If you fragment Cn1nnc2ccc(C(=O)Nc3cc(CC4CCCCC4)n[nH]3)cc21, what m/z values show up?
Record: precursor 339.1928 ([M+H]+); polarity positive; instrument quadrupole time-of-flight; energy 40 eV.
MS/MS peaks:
**INTENSE [>30%]** 293.1766	132.0450	321.1826	160.0512
**MODERATE [5-30%]** 104.0500	210.0904	339.1928	134.0718	106.0657	206.1289	78.0345
**FAINT [<5%]** 77.0393	278.1529	181.1341	280.1467	131.0605
Ion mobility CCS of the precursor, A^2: 195.8
